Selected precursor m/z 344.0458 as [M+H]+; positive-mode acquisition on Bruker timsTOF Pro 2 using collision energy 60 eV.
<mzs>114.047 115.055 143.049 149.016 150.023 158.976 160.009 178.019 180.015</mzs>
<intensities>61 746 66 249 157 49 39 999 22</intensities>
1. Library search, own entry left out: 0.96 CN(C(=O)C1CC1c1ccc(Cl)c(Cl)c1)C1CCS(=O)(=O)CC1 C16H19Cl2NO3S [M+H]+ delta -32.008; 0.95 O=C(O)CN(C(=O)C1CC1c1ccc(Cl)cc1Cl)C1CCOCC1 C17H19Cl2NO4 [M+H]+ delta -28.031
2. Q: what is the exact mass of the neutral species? 343.0378
3. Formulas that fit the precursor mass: C12H16Cl2FNO5 (-1.3 ppm), C8H14ClF4N3O3S (+1.4 ppm), C11H16ClF2N3OS2 (-1.8 ppm), C15H15Cl2NO4 (+2.1 ppm); 112 CHNOPSFCl formulas within 10 ppm
4. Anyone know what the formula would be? C15H15Cl2NO4
5. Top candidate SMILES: O=C(O)C1CN(C(=O)C2CC2c2ccc(Cl)cc2Cl)CCO1
6. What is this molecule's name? 4-[2-(2,4-dichlorophenyl)cyclopropanecarbonyl]morpholine-2-carboxylic acid
